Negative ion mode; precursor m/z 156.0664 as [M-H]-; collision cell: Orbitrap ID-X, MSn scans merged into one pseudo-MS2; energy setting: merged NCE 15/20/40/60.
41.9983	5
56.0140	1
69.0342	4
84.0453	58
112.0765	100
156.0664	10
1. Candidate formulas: C7H11NO3 (-1.4 ppm)
2. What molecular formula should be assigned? C7H11NO3
3. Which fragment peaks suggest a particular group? 41.9983 = cyanate
4. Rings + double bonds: 3
5. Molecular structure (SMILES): C1CCC1(C(=O)O)C(=O)NC
